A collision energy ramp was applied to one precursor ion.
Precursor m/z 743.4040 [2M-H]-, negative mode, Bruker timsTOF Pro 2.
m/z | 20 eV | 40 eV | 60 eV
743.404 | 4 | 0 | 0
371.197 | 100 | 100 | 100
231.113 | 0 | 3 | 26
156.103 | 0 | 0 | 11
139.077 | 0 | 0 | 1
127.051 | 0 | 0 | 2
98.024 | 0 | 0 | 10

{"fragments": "371.197 C21H27N2O4-; 231.113 C13H15N2O2-; 156.103 C8H14NO2-; 98.024 C4H4NO2-", "formula": "C21H28N2O4", "smiles": "C1C(=O)N(C(C)c2ccccc2)CC1C(=O)NC1CCCCCC1C(=O)O"}
